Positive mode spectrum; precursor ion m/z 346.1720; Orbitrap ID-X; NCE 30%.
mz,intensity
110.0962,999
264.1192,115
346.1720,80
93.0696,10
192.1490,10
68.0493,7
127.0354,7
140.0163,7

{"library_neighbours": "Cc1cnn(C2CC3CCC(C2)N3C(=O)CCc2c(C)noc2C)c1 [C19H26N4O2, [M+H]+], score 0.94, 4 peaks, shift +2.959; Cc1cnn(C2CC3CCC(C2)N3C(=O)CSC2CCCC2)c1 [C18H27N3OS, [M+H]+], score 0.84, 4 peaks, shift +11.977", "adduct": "[M+H]+", "candidate_formulas": "C19H21F2N3O (-1.6 ppm), C12H18F3N9 (+2.9 ppm), C21H25ClFN (-3.6 ppm), C13H26ClF2N3O3 (+4.8 ppm), C16H22F3N3O2 (-4.9 ppm); 22 CHNOPSFCl formulas within 5 ppm", "formula": "C19H21F2N3O", "groups": "amide; benzene ring; piperidine; pyrrolidine; pyrazole; aryl fluoride", "smiles": "Cc1cnn(C2CC3CCC(C2)N3C(=O)Cc2ccc(F)cc2F)c1"}
